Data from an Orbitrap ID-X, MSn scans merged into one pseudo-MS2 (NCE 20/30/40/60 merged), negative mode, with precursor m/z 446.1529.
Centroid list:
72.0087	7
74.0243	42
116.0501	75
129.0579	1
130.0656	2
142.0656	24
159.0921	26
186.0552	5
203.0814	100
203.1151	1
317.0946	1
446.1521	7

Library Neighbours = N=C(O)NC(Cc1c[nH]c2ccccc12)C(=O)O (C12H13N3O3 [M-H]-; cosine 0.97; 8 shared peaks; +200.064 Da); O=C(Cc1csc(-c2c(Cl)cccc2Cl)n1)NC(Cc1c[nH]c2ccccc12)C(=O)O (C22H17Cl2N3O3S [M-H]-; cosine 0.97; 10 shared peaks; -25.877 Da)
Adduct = [M-H]-
Candidate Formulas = C10H23F6N9O2S (+0.5 ppm), C17H24ClF2N7O3 (+1.0 ppm), C15H23F2N9O3S (-2.4 ppm), C25H25N3O3S (-3.3 ppm); 106 CHNOPSFCl formulas within 5 ppm
Formula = C25H25N3O3S
Diagnostic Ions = 74.0243 = glycinate
Class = Carboxylic acids and derivatives
Smiles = CC(C)c1ccc(-c2nc(CC(=O)NC(Cc3c[nH]c4ccccc34)C(=O)O)cs2)cc1
